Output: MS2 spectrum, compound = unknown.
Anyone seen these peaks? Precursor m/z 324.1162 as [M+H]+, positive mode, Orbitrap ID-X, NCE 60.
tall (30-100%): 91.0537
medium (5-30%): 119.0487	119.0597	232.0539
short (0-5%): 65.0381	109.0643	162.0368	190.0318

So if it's [M+H]+, the molecule itself is 324.1162 - 1.0073 = 323.1089 Da.
25 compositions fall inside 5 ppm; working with C18H17N3OS (-1.0 ppm; RDBE 12).
Proposed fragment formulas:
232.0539 C11H10N3OS+, loss of toluene (C7H8)
119.0487 C8H7O+, loss of C10H11N3S
91.0537 C7H7+, loss of C11H11N3OS; benzyl/tropylium
For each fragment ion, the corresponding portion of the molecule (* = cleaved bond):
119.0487 *C(=O)c1ccc(C)cc1
Our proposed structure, Cc1ccc(C(=O)c2sc(NCc3ccccc3)nc2N)cc1, matches the formula C18H17N3OS.
